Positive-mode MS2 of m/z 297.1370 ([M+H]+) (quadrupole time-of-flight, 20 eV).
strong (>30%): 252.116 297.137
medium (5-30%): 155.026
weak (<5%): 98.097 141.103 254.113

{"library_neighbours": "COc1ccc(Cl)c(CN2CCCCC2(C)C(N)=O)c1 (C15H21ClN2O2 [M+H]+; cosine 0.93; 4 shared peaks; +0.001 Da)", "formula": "C15H21ClN2O2", "fragments": "252.116 C14H19ClNO+; 155.026 C8H8ClO+; 98.097 C6H12N+", "rdbe": "6", "groups": "amide, methoxy, tertiary amine, benzene ring, piperidine, aryl chloride", "smiles": "COc1cccc(CN2CCCCC2(C)C(N)=O)c1Cl"}
